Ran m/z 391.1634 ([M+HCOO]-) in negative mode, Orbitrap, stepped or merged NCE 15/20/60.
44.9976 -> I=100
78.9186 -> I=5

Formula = C18H18N8
Smiles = Cc1nnc2ccc(N3CC4CN(c5cccnc5C#N)CC4C3)nn12
